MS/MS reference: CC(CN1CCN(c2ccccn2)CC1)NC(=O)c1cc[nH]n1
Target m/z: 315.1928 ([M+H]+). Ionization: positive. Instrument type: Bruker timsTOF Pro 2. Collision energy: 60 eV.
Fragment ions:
78.034:22, 94.040:100, 95.024:64, 119.061:7, 121.076:27, 132.069:5, 147.092:12, 152.082:7
CCS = 177.4
